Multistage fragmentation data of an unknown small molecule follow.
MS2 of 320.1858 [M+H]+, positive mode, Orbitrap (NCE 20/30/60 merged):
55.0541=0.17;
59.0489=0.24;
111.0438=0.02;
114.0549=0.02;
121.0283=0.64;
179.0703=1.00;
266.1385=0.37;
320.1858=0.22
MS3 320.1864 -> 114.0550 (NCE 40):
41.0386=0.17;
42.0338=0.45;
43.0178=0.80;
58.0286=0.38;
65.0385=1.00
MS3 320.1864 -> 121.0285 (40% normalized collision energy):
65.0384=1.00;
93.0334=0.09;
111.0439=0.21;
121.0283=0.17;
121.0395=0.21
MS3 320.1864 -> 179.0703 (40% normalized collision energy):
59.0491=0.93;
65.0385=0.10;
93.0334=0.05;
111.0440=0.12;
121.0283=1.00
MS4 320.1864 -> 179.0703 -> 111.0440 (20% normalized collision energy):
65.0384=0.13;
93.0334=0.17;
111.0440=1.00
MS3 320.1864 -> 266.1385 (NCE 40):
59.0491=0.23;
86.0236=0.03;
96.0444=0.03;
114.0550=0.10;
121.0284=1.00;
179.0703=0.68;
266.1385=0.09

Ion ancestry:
C18H26NO4+ -(C13H18O2)-> C5H8NO2+
C18H26NO4+ -(C11H21NO2)-> C7H5O2+
C18H26NO4+ -(C8H15NO)-> C10H11O3+ -(C4H4O)-> C6H7O2+
C18H26NO4+ -(C4H6)-> C14H20NO4+
Formula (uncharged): C18H25NO4
Translate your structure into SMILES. COCCOc1ccc(C(=O)N2CCC(OCC3CC3)C2)cc1
